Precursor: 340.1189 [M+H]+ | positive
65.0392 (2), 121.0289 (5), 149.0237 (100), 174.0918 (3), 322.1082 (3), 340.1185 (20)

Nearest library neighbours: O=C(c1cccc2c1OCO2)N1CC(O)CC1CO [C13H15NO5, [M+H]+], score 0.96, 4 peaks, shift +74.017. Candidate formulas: C19H17NO5 (+2.8 ppm), C10H22N5O4PS (-4.1 ppm), C10H16F3N7OS (+8.0 ppm); 66 CHNOPSFCl formulas within 10 ppm. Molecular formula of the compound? C19H17NO5. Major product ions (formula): 174.0918 C11H12NO+, 149.0237 C8H5O3+, 121.0289 C7H5O2+. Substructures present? carboxylic acid, amide, benzene ring, pyrrolidine. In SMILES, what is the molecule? c1ccccc1C1CN(C(=O)c2cccc3c2OCO3)CC1C(=O)O. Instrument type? Bruker timsTOF Pro 2. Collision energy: stepped 20/40/60 eV. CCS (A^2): 177.6.
